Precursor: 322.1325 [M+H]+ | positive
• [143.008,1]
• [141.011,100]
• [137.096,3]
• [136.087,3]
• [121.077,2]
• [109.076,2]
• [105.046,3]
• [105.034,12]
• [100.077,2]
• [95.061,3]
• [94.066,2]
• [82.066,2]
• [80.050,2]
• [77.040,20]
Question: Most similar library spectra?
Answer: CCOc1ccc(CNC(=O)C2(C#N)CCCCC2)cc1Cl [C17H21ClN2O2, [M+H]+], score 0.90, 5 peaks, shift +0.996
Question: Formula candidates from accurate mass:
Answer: C11H17F2N5O4 (+1.1 ppm), C14H19N5O2S (-2.2 ppm), C16H20ClN3O2 (+2.6 ppm), C14H24FNO2S2 (+6.1 ppm), C12H24N3O3PS (-7.4 ppm); 45 CHNOPSFCl formulas within 10 ppm
Question: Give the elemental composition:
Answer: C16H20ClN3O2
Question: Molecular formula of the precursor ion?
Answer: C16H21ClN3O2+
Question: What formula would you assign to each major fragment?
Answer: 141.011 C7H6ClO+; 105.034 C7H5O+; 77.040 C6H5+
Question: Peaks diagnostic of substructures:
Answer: 100.077 = methylene-morpholinium; 77.040 = phenyl
Question: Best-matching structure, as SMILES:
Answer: Cn1cc(C2(C)CN(Cc3ccc(O)c(Cl)c3)CCO2)cn1
Question: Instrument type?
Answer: Bruker timsTOF Pro 2
Question: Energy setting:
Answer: 60 eV
Question: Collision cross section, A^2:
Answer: 174.6
